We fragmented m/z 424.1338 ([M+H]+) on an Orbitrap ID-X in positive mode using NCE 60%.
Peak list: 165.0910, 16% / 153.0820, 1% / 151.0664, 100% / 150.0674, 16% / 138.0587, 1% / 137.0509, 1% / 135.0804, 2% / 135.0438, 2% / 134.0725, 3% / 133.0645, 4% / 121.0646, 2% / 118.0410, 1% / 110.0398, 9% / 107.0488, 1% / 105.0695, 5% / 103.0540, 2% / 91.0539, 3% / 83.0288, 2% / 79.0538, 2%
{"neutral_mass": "423.1264", "candidate_formulas": "C19H22FN3O5S (+0.2 ppm), C12H22N7O8P (-0.5 ppm), C15H27ClN5O3PS (+1.1 ppm); 96 CHNOPSFCl formulas within 5 ppm", "formula": "C19H22FN3O5S", "smiles": "COc1ccc(CCNC(=O)CN2c3cc(F)ccc3N(C)S2(=O)=O)cc1OC"}
